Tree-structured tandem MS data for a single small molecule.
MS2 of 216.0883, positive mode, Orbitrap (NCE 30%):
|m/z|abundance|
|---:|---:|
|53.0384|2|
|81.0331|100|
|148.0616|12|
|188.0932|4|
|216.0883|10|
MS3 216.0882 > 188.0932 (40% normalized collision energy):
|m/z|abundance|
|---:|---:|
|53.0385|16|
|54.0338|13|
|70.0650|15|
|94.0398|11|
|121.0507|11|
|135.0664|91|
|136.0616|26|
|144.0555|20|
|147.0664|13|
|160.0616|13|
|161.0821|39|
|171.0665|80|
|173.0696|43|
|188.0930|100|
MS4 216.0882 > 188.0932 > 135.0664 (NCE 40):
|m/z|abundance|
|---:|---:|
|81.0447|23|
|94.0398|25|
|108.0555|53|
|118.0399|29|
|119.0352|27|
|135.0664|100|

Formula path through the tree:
C10H10N5O+ -(CO)-> C9H10N5+ -(C3H3N)-> C6H7N4+
Question: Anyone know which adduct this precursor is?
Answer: [M+H]+
Question: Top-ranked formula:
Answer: C10H9N5O
Question: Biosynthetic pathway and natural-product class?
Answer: Alkaloids; Pseudoalkaloids; Purine alkaloids
Question: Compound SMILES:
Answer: c1coc(CNc2ncnc3nc[nH]c23)c1
Question: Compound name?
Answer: kinetin
Question: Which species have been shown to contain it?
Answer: Oryza sativa, Cocos nucifera
